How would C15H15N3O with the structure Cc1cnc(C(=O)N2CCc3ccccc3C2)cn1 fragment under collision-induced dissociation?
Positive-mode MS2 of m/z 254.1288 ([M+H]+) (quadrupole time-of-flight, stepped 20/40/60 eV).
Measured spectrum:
66.0343(9)
91.0548(16)
93.0453(100)
105.0704(6)
115.0548(28)
117.0704(35)
121.0401(45)
132.0813(7)
150.0662(4)
236.1187(24)
254.1295(99)
